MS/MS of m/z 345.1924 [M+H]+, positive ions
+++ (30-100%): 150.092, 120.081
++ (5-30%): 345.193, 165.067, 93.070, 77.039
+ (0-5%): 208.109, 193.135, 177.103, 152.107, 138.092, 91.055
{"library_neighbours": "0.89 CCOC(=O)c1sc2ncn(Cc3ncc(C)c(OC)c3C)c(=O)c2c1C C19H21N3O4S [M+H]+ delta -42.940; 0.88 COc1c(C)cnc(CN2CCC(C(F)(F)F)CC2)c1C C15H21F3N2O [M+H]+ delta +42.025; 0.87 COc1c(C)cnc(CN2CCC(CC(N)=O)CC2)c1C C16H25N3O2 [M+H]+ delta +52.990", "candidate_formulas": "C18H24N4O3 (+0.8 ppm), C16H29N2O4P (-4.0 ppm), C14H20N10O (+8.6 ppm), C14H28N6S2 (+10.0 ppm); 44 CHNOPSFCl formulas within 10 ppm", "formula": "C18H24N4O3", "smiles": "c1(C23COCC2CN(Cc2ncc(C)c(OC)c2C)C3)nnc(C)o1", "instrument": "Bruker timsTOF Pro 2", "collision_energy": "40 eV", "ccs": "181.5"}
